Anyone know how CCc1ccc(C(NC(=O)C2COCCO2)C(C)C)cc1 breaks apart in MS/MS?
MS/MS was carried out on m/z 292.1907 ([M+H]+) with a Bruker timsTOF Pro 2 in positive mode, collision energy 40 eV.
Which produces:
strong (>30%): 119.086
medium (5-30%): 91.056 133.102 161.133
weak (<5%): 105.071 117.071
Collision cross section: 253.0
